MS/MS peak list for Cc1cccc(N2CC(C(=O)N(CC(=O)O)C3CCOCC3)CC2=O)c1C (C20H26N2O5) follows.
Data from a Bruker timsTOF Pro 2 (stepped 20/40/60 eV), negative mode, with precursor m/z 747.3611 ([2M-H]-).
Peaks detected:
above 30% of base peak: m/z 373.1769 [C20H25N2O5-]
5-30%: m/z 329.1863 [C19H25N2O3-] 196.0977 [C10H14NO3-]
below 5%: m/z 186.0930 [C12H12NO-] 182.1175 [C10H16NO2-] 158.0830 [C7H12NO3-] 208.0978 [C11H14NO3-]
Ion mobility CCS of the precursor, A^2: 271.0
